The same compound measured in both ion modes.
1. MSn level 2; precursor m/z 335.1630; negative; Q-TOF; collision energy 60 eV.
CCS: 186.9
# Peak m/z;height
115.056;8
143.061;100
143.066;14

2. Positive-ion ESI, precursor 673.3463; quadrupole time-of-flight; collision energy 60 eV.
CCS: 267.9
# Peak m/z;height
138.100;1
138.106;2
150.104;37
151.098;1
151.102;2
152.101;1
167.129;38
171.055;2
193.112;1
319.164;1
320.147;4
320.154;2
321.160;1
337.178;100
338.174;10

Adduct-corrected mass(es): 336.1703 from 335.1630 as [M-H]-; 336.1695 from 673.3463 as [2M+H]+.
FORMULA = C18H20N6O
FRAGMENTS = from the [2M+H]+ precursor, 337.178 C18H21N6O+, 320.147 C18H18N5O+, 167.129 C8H15N4+, 150.104 C8H12N3+
SMILES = O=C(NCc1nnc2n1CCCCC2)c1cc(-c2ccccc2)[nH]n1
